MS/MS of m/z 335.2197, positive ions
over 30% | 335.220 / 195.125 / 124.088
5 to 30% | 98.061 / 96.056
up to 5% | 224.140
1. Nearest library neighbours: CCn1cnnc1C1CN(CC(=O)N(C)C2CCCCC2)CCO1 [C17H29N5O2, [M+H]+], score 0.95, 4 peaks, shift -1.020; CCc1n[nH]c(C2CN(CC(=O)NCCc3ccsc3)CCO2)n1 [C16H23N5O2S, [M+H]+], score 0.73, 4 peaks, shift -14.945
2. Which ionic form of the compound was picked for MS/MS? [M+H]+
3. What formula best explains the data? C16H26N6O2
4. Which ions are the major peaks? 224.140 C11H18N3O2+; 195.125 C9H15N4O+; 124.088 C6H10N3+; 98.061 C5H8NO+; 96.056 C4H6N3+
5. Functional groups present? amide, tertiary amine, nitrile, morpholine
6. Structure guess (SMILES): CCN(CC(C)C#N)C(=O)CN1CCOC(c2nncn2CC)C1
7. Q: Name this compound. N-(2-cyano-2-methylethyl)-N-ethyl-2-[2-(4-ethyl-4H-1,2,4-triazol-3-yl)morpholin-4-yl]acetamide
8. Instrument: Bruker timsTOF Pro 2
9. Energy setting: stepped 20/40/60 eV
10. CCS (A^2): 178.0
